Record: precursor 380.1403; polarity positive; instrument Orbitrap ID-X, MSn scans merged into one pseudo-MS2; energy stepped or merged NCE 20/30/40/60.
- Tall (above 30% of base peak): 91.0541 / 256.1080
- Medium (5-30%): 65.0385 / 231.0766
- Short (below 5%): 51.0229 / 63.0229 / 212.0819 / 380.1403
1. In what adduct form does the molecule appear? [M+H]+
2. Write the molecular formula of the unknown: C21H18FN3O3
3. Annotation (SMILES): O=C(c1cnc(OCc2ccccc2)cn1)N1CCOc2cccc(F)c2C1
